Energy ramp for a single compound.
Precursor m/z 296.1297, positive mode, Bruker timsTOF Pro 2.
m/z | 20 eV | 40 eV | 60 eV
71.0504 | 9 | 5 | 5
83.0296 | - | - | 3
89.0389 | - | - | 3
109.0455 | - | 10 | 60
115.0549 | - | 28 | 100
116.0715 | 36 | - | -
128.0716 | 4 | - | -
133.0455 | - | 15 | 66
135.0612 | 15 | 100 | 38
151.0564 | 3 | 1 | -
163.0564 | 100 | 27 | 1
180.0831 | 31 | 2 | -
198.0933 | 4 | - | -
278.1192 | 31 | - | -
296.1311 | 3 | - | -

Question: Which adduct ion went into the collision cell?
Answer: [M+H]+
Question: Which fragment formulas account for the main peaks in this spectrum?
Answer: 278.1192 C15H17FNO3+; 180.0831 C10H11FNO+; 163.0564 C10H8FO+; 135.0612 C9H8F+; 133.0455 C9H6F+; 116.0715 C5H10NO2+; 109.0455 C7H6F+
Question: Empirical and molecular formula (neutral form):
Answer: C15H18FNO4
Question: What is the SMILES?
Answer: O=C(O)C(CNC(=O)C1CCCO1)Cc1cccc(F)c1
Question: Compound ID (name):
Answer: 2-[(3-fluorophenyl)methyl]-3-[(oxolan-2-yl)formamido]propanoic acid
